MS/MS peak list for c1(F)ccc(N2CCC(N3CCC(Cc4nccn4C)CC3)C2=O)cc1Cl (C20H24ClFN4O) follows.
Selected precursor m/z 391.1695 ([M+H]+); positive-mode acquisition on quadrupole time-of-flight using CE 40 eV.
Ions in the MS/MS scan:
over 30%:
163.124, 391.170
5 to 30%:
206.166, 293.086
up to 5%:
95.061, 96.069, 109.077, 110.097, 135.093, 218.166
CCS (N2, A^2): 190.9
